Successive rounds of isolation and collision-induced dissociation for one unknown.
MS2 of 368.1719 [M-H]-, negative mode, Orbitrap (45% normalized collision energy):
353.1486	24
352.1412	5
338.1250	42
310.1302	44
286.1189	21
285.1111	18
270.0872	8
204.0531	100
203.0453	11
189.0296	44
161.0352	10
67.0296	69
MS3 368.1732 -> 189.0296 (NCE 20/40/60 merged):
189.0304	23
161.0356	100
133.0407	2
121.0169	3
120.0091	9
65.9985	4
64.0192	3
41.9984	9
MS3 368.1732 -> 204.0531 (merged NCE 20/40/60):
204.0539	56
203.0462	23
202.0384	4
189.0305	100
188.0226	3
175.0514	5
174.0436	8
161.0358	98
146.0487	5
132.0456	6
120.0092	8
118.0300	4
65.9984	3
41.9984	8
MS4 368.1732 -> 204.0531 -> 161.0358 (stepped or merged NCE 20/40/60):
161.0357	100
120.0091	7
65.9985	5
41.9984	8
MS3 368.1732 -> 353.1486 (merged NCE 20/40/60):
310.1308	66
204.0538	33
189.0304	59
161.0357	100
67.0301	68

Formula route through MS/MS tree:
C19H22N5O3- -(C10H17N3)-> C9H5N2O3-
C19H22N5O3- -(CH3)-> C18H19N5O3-
Q: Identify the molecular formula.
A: C19H23N5O3
Q: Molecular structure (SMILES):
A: c1c(OC)c(OC)cc2nc(CN3CCCC(n4ccnc4)C3)[nH]c(=O)c12
